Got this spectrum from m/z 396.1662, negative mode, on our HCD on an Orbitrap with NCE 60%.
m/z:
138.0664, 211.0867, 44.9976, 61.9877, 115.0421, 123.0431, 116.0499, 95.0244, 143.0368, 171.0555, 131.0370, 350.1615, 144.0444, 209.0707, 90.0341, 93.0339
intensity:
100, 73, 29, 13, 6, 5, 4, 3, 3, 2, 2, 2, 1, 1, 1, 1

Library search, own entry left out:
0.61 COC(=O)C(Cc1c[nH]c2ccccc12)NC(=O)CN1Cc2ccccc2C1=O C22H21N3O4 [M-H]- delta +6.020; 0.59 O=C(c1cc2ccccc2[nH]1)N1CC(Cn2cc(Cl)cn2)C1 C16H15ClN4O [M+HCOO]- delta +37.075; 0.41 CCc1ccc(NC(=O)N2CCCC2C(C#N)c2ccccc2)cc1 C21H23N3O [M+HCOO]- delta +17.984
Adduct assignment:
[M+HCOO]-
Suggest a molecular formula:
C19H21N5O2
Interpreted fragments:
211.0867 C13H11N2O-, 138.0664 C6H8N3O-, 123.0431 C5H5N3O-, 116.0499 C8H6N-, 115.0421 C8H5N-, 95.0244 C4H3N2O-
Give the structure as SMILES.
[nH]1ccc2cc(C(=O)N3CCC(Oc4cncc(N(C)C)n4)C3)ccc12
